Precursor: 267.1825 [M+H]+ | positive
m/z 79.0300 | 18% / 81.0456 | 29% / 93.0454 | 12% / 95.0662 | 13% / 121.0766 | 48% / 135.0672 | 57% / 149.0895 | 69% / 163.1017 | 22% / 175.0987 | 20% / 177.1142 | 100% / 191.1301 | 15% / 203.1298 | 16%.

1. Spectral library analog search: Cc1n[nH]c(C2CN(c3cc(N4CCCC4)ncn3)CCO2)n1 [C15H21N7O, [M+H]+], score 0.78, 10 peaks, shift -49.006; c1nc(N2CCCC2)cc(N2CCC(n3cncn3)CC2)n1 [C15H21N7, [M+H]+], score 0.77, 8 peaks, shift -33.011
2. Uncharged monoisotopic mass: 266.1743
3. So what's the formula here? C13H22N4O2
4. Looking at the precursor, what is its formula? C13H23N4O2+
5. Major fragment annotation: 177.1142 C9H13N4+; 175.0987 C9H11N4+; 135.0672 C6H7N4+; 81.0456 C4H5N2+; 79.0300 C4H3N2+
6. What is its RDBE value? 5
7. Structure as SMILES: COCC(O)CN(C)c1cc(N2CCCC2)ncn1
8. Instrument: Bruker timsTOF Pro 2
9. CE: 60 eV
10. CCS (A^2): 163.6
